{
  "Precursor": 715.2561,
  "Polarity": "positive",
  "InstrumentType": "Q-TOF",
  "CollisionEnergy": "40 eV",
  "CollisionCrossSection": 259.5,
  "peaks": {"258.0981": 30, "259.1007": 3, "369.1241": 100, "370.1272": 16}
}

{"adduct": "[2M+Na]+", "formula": "C18H19FN2O4"}
